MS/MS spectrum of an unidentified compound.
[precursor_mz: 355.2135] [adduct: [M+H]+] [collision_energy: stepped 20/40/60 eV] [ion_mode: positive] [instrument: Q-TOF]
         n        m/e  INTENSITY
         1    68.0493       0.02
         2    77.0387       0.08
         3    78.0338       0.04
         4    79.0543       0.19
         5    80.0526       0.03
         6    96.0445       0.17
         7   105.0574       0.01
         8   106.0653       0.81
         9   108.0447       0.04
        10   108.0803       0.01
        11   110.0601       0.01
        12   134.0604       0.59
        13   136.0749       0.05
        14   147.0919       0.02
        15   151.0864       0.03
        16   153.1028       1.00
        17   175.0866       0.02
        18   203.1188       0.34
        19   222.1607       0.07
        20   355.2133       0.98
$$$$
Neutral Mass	354.2056
Precursor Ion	C20H27N4O2+
Fragments	153.1028 C8H13N2O+, 134.0604 C8H8NO+, 106.0653 C7H8N+
Formula	C20H26N4O2
Rdbe	10
Groups	amide; tertiary amine; pyridine; pyrrolidine
Smiles	CN(C)Cc1cc(OC2CCN(C(=O)c3cc[nH]c3C3CC3)C2)ccn1
Name	[(4-{[1-(2-cyclopropyl-1H-pyrrole-3-carbonyl)pyrrolidin-3-yl]oxy}pyridin-2-yl)methyl]dimethylamine
